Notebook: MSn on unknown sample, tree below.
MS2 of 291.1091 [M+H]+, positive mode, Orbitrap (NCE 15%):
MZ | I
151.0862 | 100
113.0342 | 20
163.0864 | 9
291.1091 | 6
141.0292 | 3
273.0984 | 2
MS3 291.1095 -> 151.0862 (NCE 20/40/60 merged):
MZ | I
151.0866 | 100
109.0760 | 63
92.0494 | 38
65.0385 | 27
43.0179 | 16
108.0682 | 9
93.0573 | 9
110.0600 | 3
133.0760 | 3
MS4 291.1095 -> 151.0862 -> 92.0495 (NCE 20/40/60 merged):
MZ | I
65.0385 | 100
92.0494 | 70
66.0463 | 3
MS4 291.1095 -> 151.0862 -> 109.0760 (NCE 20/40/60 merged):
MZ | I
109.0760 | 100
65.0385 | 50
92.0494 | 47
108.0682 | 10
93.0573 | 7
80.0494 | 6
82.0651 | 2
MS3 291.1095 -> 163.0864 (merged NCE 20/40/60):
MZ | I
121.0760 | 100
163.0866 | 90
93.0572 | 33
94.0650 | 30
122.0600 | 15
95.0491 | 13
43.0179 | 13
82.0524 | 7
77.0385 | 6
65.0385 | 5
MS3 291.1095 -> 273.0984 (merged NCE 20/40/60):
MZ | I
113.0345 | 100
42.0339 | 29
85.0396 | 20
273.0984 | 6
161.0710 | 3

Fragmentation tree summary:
C13H15N4O4+ -(C5H4N2O3)-> C8H11N2O+ -(C2H5NO)-> C6H6N+
C13H15N4O4+ -(C5H4N2O3)-> C8H11N2O+ -(C2H2O)-> C6H9N2+
C13H15N4O4+ -(C4H4N2O3)-> C9H11N2O+
C13H15N4O4+ -(H2O)-> C13H13N4O3+
Predicted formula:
C13H14N4O4
Annotation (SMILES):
CC(=O)Nc1ccc(NC(=O)CN2CC(=O)NC2=O)cc1
